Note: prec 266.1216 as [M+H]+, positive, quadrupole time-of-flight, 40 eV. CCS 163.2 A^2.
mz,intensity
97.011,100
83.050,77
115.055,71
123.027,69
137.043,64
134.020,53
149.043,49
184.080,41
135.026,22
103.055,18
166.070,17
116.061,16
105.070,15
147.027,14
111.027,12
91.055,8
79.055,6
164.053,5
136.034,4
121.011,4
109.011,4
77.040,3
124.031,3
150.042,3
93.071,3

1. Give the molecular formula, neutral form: C14H19NO2S
2. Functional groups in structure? amide, alcohol, pyrrolidine, thiophene
3. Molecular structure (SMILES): CC1CC1C(=O)N1CC(CO)C(c2ccsc2)C1
